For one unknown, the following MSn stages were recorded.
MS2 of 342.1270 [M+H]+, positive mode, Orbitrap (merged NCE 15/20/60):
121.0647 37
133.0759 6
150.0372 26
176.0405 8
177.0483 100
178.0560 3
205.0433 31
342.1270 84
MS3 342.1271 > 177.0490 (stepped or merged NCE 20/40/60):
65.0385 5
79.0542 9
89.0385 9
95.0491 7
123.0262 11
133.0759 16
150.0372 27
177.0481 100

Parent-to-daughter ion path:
C18H20N3O2S+ -(C9H11NO2)-> C9H9N2S+
1. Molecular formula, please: C18H19N3O2S
2. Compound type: Organoheterocyclic compounds / Thienopyridines
3. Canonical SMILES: COc1ccc(CNC(=O)c2sc3nc(C)cc(C)c3c2N)cc1
